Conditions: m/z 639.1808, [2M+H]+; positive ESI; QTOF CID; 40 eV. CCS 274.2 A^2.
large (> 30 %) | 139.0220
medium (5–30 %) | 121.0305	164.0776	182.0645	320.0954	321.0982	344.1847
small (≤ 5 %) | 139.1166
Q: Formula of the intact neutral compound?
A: C16H17NO4S
Q: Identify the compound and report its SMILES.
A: Cc1cc(C(=O)NCCOc2ccc(C(=O)O)cc2)c(C)s1
